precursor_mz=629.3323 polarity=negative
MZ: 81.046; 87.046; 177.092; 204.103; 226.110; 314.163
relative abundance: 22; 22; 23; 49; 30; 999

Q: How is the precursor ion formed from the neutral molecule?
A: [2M-H]-
Q: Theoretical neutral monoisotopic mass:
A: 315.1695
Q: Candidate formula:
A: C16H21N5O2
Q: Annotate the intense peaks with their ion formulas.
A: 314.163 C16H20N5O2-, 204.103 C12H14NO2-
Q: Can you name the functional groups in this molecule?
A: carboxylic acid; secondary amine; benzene ring
Q: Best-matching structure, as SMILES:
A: CC(C)(C(=O)O)C(NCc1nnnn1C1CC1)c1ccccc1
Q: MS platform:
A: Bruker timsTOF Pro 2
Q: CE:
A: 40 eV
Q: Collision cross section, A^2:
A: 248.2
